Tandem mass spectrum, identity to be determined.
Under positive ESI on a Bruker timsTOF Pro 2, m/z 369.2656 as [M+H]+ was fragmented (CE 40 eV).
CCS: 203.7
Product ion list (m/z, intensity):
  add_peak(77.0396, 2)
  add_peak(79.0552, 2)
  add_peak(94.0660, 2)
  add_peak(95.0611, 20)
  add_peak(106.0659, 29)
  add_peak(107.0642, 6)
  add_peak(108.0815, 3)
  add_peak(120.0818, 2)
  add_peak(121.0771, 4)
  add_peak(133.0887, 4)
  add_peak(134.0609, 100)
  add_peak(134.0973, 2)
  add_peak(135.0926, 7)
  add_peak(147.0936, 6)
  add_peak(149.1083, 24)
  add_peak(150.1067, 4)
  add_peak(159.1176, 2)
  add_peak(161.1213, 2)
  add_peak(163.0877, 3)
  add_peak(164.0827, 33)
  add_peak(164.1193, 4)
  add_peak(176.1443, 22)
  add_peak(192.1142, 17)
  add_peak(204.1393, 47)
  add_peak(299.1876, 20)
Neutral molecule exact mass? 368.2576
Precursor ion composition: C22H33N4O+
Formula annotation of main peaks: 204.1393 C13H18NO+; 164.0827 C8H10N3O+; 149.1083 C9H13N2+; 134.0609 C8H8NO+; 106.0659 C7H8N+
Give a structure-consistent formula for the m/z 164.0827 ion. C8H10N3O+
Loss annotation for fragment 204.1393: C9H15N3
What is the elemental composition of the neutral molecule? C22H32N4O
Rings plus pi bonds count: 9
Substructures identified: amide, aniline nitrogen, benzene ring, piperidine, pyrazole
Connectivity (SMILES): Cc1c(NC(C)C(C)C)cccc1C(=O)N1CCC(c2cnn(C)c2)CC1
